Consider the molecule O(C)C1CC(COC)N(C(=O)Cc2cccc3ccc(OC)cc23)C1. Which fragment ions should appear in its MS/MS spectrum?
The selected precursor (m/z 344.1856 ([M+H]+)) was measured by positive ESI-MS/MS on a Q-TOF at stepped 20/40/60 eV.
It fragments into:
344.1866[57] = C20H26NO4+
312.1608[28] = C19H22NO3+
171.0814[100] = C12H11O+
156.0576[10] = C11H8O+
146.1184[81] = C7H16NO2+
141.0707[3] = C11H9+
128.0626[24] = C10H8+
114.0919[21] = C6H12NO+
82.0656[13] = C5H8N+
80.0500[3] = C5H6N+
Ion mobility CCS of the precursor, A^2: 178.3
